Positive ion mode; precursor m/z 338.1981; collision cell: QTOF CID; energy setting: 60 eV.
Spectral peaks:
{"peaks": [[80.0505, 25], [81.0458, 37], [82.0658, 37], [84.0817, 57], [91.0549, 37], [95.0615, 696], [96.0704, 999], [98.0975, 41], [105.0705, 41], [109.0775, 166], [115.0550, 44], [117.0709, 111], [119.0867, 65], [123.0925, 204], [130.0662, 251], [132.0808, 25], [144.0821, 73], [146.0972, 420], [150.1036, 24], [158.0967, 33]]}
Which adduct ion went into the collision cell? [M+H]+. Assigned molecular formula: C19H23N5O. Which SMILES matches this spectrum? Cc1nnc(C2Cc3ccccc3CN2CCCc2cncn2C)o1.
